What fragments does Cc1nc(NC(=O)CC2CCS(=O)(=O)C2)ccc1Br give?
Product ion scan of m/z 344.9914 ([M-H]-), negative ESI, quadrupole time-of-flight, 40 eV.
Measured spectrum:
78.9186; 0.32
95.0502; 0.07
184.9716; 1.00
